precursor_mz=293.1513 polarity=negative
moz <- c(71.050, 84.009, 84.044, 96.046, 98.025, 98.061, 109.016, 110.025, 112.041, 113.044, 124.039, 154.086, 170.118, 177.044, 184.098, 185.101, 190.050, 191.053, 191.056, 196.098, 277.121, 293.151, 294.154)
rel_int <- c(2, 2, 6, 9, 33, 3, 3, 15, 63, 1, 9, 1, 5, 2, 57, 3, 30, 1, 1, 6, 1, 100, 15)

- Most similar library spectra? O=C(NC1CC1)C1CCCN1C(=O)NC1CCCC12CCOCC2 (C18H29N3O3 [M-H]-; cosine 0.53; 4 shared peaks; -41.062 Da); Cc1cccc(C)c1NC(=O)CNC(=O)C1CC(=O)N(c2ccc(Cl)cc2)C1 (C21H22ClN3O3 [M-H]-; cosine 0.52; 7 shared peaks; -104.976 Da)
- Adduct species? [M-H]-
- Formulas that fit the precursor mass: C15H28ClFS (+0.5 ppm), C15H22N2O4 (+2.1 ppm), C13H27FN2S2 (-4.7 ppm), C10H23ClN6O2 (+5.0 ppm); 21 CHNOPSFCl formulas within 10 ppm
- Which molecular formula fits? C15H22N2O4
- Give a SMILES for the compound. CCC(C)(O)CNC(=O)C1CC(=O)N(Cc2ccco2)C1
- Instrument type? Bruker timsTOF Pro 2
- Collision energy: 20/40/60 eV combined
- Collision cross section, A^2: 174.0
